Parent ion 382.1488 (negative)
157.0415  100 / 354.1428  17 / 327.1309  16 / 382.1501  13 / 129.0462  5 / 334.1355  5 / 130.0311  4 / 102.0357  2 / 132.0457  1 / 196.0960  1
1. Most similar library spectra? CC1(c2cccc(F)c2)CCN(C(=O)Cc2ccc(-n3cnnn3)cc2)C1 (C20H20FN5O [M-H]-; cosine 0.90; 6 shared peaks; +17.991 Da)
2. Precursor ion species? [M-H]-
3. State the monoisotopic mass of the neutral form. 383.1558
4. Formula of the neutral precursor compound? C20H19F2N5O
5. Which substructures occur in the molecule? amide, benzene ring, piperidine, aryl fluoride
6. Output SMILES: c1cc(CC(=O)N2CCC(c3cccc(F)c3F)CC2)ccc1-n1cnnn1
7. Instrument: Bruker timsTOF Pro 2
8. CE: 20 eV
9. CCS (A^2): 199.6
